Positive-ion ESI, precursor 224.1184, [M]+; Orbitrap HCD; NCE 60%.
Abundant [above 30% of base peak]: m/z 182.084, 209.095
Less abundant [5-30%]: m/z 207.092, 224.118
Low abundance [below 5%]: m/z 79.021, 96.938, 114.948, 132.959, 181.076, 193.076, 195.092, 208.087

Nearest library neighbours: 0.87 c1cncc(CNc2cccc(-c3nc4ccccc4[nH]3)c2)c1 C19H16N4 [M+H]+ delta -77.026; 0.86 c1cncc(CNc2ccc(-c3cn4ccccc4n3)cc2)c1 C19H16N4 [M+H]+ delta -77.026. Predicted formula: C14H14N3+. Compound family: Quinolines and derivatives / Benzoquinolines. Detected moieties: aniline nitrogen; benzene ring; pyridine. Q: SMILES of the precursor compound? c12ccc(N)cc1[n+](C)c1cc(N)ccc1c2. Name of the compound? 3,6-Diamino-10-methylacridinium.
